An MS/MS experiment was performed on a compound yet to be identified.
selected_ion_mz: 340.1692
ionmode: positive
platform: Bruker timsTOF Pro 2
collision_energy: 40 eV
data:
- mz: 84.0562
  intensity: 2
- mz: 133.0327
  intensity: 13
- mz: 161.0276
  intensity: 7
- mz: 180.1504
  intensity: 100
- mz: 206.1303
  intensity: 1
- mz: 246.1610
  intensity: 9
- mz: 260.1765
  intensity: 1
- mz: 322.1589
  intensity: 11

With [M+H]+ as the ion type, we get M = 340.1692 - 1.0073 = 339.1619.
The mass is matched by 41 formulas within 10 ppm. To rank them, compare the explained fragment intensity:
C14H19F2N7O 0.0 ppm, 100%
C16H25N3O3S +0.8 ppm, 100%
C11H20F3N7O2 -3.3 ppm, 100%
C16H22FN3O4 +7.3 ppm, 100%
In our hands C16H25N3O3S and C14H19F2N7O covered the product ions equally; we went with C16H25N3O3S (+0.8 ppm, RDBE 6).
Candidate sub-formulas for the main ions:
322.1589 C16H24N3O2S+, loss of water (H2O)
246.1610 C14H20N3O+, loss of C2H6O2S
180.1504 C10H18N3+, loss of C6H8O3S
161.0276 C6H9O3S+, loss of C10H17N3
133.0327 C5H9O2S+, loss of C11H17N3O
Interpreted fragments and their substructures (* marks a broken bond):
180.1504 *Nc1cc(CC2CCCCC2)n[nH]1
161.0276 *C(=O)CC1CCS(=O)(=O)C1
133.0327 *CC1CCS(=O)(=O)C1
Formula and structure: C16H25N3O3S; O=C(CC1CCS(=O)(=O)C1)Nc1cc(CC2CCCCC2)n[nH]1
